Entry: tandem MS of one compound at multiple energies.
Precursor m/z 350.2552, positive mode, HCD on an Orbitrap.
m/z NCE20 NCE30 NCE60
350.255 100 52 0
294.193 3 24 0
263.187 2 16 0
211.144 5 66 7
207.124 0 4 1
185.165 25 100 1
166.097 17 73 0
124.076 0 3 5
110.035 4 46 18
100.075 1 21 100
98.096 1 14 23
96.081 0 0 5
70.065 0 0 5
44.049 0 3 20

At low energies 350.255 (C18H32N5O2+) dominates the spectrum; 100.075 (C5H10NO+) does so at high energies.
What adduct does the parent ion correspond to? [M+H]+. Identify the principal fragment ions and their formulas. 294.193 C14H24N5O2+, 263.187 C14H23N4O+, 211.144 C11H19N2O2+, 185.165 C10H21N2O+, 166.097 C8H12N3O+, 110.035 C4H4N3O+, 100.075 C5H10NO+, 98.096 C6H12N+. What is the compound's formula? C18H31N5O2. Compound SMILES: CC(C)(C)n1cc(NC(=O)N2CCCC(CN3CCOCC3)C2)cn1.
